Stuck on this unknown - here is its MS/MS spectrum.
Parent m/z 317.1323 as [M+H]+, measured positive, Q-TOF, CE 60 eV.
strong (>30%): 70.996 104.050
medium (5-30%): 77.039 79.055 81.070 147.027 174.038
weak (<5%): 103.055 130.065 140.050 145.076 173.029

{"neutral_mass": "316.1245", "precursor_ion": "C17H21N2O2S+", "fragments": "174.038 C10H8NS+, 104.050 C7H6N+, 81.070 C6H9+", "diagnostic_ions": "77.039 = phenyl", "formula": "C17H20N2O2S", "rdbe": "9", "groups": "carboxylic acid; secondary amine; benzene ring; thiazole", "name": "rac-(1R,2S)-2-{[(2-phenyl-1,3-thiazol-4-yl)methyl]amino}cyclohexane-1-carboxylic acid", "smiles": "O=C(O)C1CCCCC1NCc1csc(-c2ccccc2)n1"}
